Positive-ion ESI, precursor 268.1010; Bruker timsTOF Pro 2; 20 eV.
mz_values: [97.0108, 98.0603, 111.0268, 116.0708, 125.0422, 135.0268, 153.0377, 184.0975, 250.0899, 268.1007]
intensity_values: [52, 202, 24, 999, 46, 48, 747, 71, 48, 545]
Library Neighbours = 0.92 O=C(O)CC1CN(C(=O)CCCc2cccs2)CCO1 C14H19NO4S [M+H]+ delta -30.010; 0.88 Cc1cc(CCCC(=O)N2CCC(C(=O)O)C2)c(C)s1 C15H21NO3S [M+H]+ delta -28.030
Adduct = [M+H]+
Formula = C13H17NO3S
Fragments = 250.0899 C13H16NO2S+, 184.0975 C9H14NO3+, 153.0377 C8H9OS+, 135.0268 C8H7S+, 125.0422 C7H9S+, 116.0708 C5H10NO2+, 98.0603 C5H8NO+, 97.0108 C5H5S+
Neutral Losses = H2O (water) to 250.0899
Rdbe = 6
Smiles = O=C(O)C1CCN(C(=O)CCCc2cccs2)C1
